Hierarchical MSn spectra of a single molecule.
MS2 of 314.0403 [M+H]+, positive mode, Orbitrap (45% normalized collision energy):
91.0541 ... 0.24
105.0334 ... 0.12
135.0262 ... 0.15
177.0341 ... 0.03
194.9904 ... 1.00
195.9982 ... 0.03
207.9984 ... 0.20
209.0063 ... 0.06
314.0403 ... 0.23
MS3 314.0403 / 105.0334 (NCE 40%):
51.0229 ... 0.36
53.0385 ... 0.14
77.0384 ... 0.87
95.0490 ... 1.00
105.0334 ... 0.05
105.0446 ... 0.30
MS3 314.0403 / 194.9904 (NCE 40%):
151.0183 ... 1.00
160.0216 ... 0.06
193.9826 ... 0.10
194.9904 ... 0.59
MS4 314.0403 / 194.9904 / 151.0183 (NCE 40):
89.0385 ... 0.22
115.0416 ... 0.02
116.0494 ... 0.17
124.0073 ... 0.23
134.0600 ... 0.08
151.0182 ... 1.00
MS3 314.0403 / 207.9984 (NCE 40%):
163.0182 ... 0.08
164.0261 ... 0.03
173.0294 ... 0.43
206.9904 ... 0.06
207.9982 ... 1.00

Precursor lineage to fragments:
C17H13ClNOS+, minus C10H8ClNS gives C7H5O+
C17H13ClNOS+, minus C7H6O gives C10H7ClNS+
{"formula": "C17H12ClNOS", "smiles": "c1c(Cl)ccc2c(SCC(=O)c3ccccc3)ccnc12", "name": "2-[(7-chloro-4-quinolinyl)sulfanyl]-1-phenylethanone"}
